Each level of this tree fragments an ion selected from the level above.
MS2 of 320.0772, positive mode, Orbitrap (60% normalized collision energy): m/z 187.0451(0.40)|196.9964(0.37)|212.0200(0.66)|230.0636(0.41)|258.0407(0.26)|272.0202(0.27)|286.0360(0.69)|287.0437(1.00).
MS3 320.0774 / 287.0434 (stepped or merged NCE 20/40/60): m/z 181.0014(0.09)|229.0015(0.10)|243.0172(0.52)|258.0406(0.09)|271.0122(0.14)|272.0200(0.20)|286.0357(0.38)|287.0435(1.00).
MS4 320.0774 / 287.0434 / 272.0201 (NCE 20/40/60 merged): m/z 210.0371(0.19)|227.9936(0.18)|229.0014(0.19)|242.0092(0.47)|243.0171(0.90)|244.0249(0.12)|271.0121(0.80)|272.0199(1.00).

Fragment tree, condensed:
C16H18NO2S2+, minus CH5O gives C15H13NOS2+, minus CH3 gives C14H10NOS2+
ADDUCT: [M+H]+
FORMULA: C16H17NO2S2
SMILES: COc1ccc(-n2c(C)cc(SC)c(C(C)=O)c2=S)cc1
NAME: 1-[1-(4-methoxyphenyl)-6-methyl-4-(methylsulfanyl)-2-thioxo-1,2-dihydro-3-pyridinyl]ethanone
